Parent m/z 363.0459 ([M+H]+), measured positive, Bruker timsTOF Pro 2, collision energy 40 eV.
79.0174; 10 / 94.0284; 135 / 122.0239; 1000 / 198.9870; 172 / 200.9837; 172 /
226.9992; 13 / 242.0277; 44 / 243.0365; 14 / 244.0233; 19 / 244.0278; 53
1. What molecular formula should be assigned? C15H15BrN4O2
2. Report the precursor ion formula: C15H16BrN4O2+
3. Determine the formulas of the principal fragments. 242.0277 C9H13BrN3+, 198.9870 C7H8BrN2+, 122.0239 C6H4NO2+, 94.0284 C5H4NO+
4. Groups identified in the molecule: amide; pyridine; piperazine; aryl bromide
5. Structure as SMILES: O=C(c1ccc(O)nc1)N1CCN(c2ccc(Br)cn2)CC1
6. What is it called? 5-[4-(5-bromopyridin-2-yl)piperazine-1-carbonyl]pyridin-2-ol
